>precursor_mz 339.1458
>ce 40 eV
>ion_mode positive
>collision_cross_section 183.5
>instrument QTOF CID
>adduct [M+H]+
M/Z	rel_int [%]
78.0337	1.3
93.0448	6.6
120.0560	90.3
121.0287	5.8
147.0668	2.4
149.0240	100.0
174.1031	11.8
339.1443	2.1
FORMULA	C18H18N4O3
SMILES	CC(C)C(NC(=O)c1ccc2c(c1)OCO2)c1nnc2ccccn12
